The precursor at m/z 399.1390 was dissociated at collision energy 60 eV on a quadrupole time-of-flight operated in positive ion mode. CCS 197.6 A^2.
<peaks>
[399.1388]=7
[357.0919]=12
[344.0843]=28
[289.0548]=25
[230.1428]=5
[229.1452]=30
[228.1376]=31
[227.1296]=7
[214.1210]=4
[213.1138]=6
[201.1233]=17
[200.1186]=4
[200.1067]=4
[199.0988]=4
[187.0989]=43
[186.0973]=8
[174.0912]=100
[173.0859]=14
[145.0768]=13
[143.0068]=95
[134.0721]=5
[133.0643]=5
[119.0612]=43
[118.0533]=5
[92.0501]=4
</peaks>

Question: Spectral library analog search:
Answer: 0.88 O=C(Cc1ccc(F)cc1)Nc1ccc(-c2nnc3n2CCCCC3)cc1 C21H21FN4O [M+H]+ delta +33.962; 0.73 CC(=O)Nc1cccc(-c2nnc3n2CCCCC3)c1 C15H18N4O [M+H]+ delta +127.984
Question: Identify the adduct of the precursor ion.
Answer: [M+H]+
Question: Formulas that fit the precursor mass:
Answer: C21H20ClFN4O (+1.9 ppm), C13H27ClN6O2S2 (-2.1 ppm), C20H25Cl2FN2O (-2.7 ppm), C19H24F2N2OS2 (+4.8 ppm), C16H31O5PS2 (-8.4 ppm); 164 CHNOPSFCl formulas within 10 ppm
Question: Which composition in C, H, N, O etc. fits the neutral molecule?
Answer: C21H20ClFN4O
Question: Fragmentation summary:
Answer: 357.0919 C18H15ClFN4O+, 344.0843 C17H14ClFN4O+, 229.1452 C13H17N4+, 227.1296 C13H15N4+, 143.0068 C7H5ClF+
Question: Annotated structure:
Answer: O=C(Cc1c(F)cccc1Cl)Nc1cccc(-c2nnc3n2CCCCC3)c1
